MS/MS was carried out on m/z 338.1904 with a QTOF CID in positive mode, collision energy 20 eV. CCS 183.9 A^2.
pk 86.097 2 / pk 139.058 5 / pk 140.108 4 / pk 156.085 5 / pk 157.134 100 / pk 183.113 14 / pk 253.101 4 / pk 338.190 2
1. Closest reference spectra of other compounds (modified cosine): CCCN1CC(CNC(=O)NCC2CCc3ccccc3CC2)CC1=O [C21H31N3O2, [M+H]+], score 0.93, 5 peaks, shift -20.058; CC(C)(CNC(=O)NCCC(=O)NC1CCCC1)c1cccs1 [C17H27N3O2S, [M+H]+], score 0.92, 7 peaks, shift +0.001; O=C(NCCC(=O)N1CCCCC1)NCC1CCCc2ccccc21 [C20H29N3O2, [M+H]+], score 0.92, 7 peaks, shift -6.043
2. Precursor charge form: [M+H]+
3. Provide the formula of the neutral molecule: C17H27N3O2S
4. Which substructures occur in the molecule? amide, urea, thiophene
5. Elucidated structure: c1(C)ccc(CC(C)NC(=O)NCCC(=O)NC2CCCC2)s1
